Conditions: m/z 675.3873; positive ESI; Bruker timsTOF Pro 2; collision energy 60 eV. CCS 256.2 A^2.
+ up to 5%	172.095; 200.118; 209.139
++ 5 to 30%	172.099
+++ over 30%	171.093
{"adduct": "[2M+H]+", "formula": "C19H23N5O", "smiles": "Cc1nn(-c2ccccc2)cc1CNCC1CCOC1c1cn[nH]c1"}
